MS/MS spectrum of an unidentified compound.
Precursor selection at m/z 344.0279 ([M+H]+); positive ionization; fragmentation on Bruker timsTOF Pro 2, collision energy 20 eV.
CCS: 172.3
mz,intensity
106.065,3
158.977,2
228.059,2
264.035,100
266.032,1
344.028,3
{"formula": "C15H15Cl2NO2S", "smiles": "c1(NCc2cc(Cl)ccc2Cl)ccccc1CS(C)(=O)=O"}
